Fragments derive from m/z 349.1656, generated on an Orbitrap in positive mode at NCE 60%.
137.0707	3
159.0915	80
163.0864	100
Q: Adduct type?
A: [M+H]+
Q: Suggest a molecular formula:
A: C20H20N4O2
Q: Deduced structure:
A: Cc1cc(NC(=O)C(C)n2nc3c(cc2=O)CCC3)c2ccccc2n1
